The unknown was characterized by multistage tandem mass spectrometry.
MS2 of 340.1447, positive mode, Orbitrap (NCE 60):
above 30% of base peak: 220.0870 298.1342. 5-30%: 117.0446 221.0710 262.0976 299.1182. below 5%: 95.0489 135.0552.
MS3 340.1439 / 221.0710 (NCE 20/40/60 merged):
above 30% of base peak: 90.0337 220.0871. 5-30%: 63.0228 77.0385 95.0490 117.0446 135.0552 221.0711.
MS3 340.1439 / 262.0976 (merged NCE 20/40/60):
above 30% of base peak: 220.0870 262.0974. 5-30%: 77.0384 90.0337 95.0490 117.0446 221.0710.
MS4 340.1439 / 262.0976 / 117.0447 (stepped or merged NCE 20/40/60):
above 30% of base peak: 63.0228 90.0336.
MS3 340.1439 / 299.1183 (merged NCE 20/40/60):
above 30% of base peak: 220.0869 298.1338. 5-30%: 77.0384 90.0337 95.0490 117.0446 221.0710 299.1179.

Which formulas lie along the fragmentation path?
C22H18N3O+, minus C6H6 gives C16H12N3O+
C22H18N3O+, minus C2H3N gives C20H15N2O+
adduct	[M+H]+
formula	C22H17N3O
smiles	CC(=O)Nc1ccc2nc(-c3ccccc3)c(-c3ccccc3)nc2c1
